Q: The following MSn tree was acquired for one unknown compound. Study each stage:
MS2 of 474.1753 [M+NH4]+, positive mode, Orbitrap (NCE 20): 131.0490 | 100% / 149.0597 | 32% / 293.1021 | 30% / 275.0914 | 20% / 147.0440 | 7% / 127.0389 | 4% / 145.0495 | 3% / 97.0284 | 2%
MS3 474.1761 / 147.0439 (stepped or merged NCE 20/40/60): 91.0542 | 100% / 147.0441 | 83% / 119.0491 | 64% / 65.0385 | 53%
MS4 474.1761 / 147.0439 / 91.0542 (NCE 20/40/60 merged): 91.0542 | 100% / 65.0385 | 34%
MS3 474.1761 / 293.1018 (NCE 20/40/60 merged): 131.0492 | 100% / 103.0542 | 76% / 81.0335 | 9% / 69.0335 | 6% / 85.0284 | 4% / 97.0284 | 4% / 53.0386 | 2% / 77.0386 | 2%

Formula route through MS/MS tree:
C24H28NO9+, minus C15H21NO7 gives C9H7O2+, minus C2O2 gives C7H7+
C24H28NO9+, minus C9H11NO3 gives C15H17O6+
1. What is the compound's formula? C24H24O9
2. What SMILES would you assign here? O=C(C=Cc1ccc(O)cc1)OCC1OC(OC(=O)C=Cc2ccccc2)C(O)C(O)C1O
